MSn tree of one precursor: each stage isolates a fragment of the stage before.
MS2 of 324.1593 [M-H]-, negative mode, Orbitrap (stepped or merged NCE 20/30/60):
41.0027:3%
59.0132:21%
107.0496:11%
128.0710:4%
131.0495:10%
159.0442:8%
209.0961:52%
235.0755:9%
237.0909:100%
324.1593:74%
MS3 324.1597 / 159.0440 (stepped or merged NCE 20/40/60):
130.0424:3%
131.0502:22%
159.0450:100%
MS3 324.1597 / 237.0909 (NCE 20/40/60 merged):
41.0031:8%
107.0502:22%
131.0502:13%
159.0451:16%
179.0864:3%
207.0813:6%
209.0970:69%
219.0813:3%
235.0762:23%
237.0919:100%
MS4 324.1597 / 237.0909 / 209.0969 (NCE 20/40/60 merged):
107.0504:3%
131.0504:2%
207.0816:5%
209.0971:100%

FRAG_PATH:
C20H22NO3-, minus C10H15NO gives C10H7O2-
C20H22NO3-, minus C4H9NO gives C16H13O2-, minus CO gives C15H13O-
{"formula": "C20H23NO3", "smiles": "Cc1ccc(C(CC(=O)N2CCOCC2)c2ccccc2)c(O)c1"}
